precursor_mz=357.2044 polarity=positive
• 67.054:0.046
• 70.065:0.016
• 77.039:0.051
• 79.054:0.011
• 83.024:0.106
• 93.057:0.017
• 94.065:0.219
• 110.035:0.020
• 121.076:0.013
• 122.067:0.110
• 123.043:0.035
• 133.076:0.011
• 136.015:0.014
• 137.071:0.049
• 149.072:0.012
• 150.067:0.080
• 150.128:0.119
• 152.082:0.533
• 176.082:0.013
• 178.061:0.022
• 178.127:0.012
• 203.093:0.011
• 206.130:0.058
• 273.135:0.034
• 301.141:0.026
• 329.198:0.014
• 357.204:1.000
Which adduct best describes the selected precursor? [M+H]+
Exact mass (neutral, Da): 356.1961
Give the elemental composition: C18H24N6O2
Can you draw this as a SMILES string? CCCc1nc(-c2noc(C3CCc4nnn(CC(C)C)c4C3)n2)co1
Instrument: Bruker timsTOF Pro 2
CE: stepped 20/40/60 eV
Collision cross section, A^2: 187.4
